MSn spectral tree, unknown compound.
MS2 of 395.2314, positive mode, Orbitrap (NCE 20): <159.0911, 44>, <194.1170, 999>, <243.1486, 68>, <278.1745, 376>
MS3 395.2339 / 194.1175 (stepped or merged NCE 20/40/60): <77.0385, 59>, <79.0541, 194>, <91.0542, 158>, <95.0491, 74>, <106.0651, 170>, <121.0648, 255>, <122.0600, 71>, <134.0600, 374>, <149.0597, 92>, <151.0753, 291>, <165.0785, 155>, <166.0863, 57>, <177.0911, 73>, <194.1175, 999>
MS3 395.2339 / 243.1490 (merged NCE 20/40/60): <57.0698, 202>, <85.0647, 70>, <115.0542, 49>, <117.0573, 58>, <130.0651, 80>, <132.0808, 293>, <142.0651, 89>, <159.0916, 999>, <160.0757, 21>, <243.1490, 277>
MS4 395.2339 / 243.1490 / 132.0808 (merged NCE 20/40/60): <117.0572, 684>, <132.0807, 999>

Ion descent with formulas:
C24H31N2O3+, minus C13H15NO gives C11H16NO2+
C24H31N2O3+, minus C9H12O2 gives C15H19N2O+, minus C6H9NO gives C9H10N+
What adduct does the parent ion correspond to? [M+H]+. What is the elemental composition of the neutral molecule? C24H30N2O3. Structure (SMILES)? CCOc1ccc(C(CNC(=O)CC(C)C)c2c[nH]c3ccccc23)cc1OC.
